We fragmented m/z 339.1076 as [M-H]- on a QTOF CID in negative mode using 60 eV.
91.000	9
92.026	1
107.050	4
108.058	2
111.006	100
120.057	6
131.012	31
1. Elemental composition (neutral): C15H15F3N4O2
2. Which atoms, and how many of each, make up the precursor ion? C15H14F3N4O2-
3. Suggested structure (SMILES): CN(CC1OCCC1c1ncn[nH]1)C(=O)c1cc(F)c(F)cc1F
4. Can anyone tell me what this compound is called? 2,4,5-trifluoro-N-methyl-N-{[(2S,3S)-3-(1H-1,2,4-triazol-5-yl)oxolan-2-yl]methyl}benzamide
